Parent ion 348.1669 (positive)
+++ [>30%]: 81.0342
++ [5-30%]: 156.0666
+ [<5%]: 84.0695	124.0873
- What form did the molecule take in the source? [M+H]+
- What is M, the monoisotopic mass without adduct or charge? 347.1594
- Elemental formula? C16H21N5O4
- Molecular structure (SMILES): O=C(c1cn(C2COCC2O)nn1)N1CCN(Cc2ccco2)CC1
- Which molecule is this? (3S,4R)-4-(4-{4-[(furan-2-yl)methyl]piperazine-1-carbonyl}-1H-1,2,3-triazol-1-yl)oxolan-3-ol
- Instrument: Bruker timsTOF Pro 2
- Energy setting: 40 eV
- CCS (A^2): 190.4
